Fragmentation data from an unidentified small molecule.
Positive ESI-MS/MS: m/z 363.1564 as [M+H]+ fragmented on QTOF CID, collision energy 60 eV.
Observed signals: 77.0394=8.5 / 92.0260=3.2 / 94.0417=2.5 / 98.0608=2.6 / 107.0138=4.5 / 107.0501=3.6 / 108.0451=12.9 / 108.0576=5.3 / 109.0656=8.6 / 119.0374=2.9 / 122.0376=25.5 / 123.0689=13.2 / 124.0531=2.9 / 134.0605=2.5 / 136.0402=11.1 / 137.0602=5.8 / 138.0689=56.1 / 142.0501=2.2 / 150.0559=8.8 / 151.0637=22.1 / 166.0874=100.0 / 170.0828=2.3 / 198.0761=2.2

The [M+H]+ assignment implies a neutral mass of 363.1564 - 1.0073 = 362.1491 Da.
Mass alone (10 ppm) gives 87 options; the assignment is C18H22N2O6, error +3.7 ppm, RDBE 9.
How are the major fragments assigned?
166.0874 C9H12NO2+, loss of C9H11NO4
151.0637 C8H9NO2+, loss of C10H14NO4
150.0559 C8H8NO2+, loss of C10H15NO4
138.0689 C8H10O2+, loss of C10H13N2O4
136.0402 C7H6NO2+, loss of C11H17NO4
123.0689 C7H9NO+, loss of C11H14NO5
122.0376 C7H6O2+, loss of C11H17N2O4
109.0656 C7H9O+, loss of C11H14N2O5
108.0451 C6H6NO+, loss of C12H17NO5
Substructures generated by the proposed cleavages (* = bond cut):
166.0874 *CN(*)c1cc(OC)cc(OC)c1
151.0637 *N(*)c1cc(OC)cc(OC)c1
150.0559 *N(*)c1cc(OC)cc(OC)c1
138.0689 *c1cc(OC)cc(OC)c1
Best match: c1(OC)cc(OC)cc(N2CC(C(=O)N3CCC(C(=O)O)C3)CC2=O)c1 [C18H22N2O6]
